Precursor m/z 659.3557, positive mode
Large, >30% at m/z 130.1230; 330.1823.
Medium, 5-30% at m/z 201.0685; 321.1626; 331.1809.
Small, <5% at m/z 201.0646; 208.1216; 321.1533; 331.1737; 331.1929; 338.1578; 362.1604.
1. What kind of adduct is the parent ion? [2M+H]+
2. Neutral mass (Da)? 329.1739
3. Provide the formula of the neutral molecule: C18H23N3O3
4. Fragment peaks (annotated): 330.1823 C18H24N3O3+; 130.1230 C7H16NO+
5. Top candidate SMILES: c1ccc2[nH]c(=O)cc(CNC(=O)N3CCOC(CCC)C3)c2c1
6. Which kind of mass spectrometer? Bruker timsTOF Pro 2
7. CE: 40 eV
8. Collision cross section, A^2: 254.8
